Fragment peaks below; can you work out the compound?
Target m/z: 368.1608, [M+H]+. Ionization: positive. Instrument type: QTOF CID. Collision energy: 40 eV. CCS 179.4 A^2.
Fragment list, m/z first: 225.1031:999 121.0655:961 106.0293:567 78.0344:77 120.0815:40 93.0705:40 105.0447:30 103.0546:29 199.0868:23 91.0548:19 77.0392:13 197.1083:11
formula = C20H21N3O4
smiles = CC(NC(=O)C1(C(=O)O)CCC1)c1ccc(NC(=O)c2ccncc2)cc1
